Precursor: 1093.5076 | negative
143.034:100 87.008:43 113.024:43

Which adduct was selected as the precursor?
[M+HCOO]-
Mass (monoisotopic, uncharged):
1048.5090
What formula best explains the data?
C50H80O23
Major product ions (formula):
113.024 C5H5O3-; 87.008 C3H3O3-
Diagnostic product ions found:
113.024 = hexuronic-acid or hexose ring fragment
Name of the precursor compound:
Terrestrosin D
Give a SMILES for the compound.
CC1CCC2(OC1)OC1CC3C4CCC5CC(OC6OC(CO)C(OC7OC(CO)C(O)C(OC8OCC(O)C(O)C8O)C7OC7OC(CO)C(O)C(O)C7O)C(O)C6O)CCC5(C)C4CC(=O)C3(C)C1C2C
Which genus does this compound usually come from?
Tribulus
Instrument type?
Orbitrap ID-X
Energy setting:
NCE 20
